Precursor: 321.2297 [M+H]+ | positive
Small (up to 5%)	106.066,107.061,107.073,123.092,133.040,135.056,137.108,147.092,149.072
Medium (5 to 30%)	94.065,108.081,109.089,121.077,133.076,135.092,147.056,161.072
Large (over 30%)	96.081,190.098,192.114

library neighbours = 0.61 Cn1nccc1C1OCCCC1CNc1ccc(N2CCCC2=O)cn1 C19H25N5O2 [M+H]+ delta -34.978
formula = C17H28N4O2
smiles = CC1CC(CNC(=O)c2c[nH]c(C3CCN(C)CC3)n2)C(C)O1
instrument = Bruker timsTOF Pro 2
collision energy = 60 eV
